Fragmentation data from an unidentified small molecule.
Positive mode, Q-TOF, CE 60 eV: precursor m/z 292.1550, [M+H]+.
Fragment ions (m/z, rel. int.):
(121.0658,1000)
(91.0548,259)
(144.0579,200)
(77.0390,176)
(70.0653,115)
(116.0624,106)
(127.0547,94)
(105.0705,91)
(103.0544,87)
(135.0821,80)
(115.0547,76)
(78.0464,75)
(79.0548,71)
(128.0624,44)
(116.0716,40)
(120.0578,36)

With [M+H]+ as the ion type, we get M = 292.1550 - 1.0073 = 291.1477.
The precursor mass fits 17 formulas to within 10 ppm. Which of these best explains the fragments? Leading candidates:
C16H21NO4 +2.3 ppm, 100%
C14H18FN5O -6.2 ppm, 98%
C16H22ClN3 -8.6 ppm, 98%
In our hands C16H21NO4 and C16H22ClN3 covered the product ions equally; we went with C16H21NO4 (+2.3 ppm, RDBE 7).
Breaking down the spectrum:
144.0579 C10H8O+, loss of C6H14NO3
127.0547 C10H7+, loss of C6H15NO4
121.0658 C8H9O+, loss of C8H13NO3; methoxybenzyl
116.0624 C9H8+, loss of C7H14NO4
105.0705 C8H9+, loss of C8H13NO4
103.0544 C8H7+, loss of C8H15NO4
91.0548 C7H7+, loss of C9H15NO4; benzyl/tropylium
77.0390 C6H5+, loss of C10H17NO4; phenyl
70.0653 C4H8N+, loss of C12H14O4; pyrrolinium (proline/pyrrolidine immonium)
Confirmed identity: (2R)-1-[4-(4-methoxyphenyl)butanoyl]pyrrolidine-2-carboxylic acid, C16H21NO4, COc1ccc(CCCC(=O)N2CCCC2C(=O)O)cc1
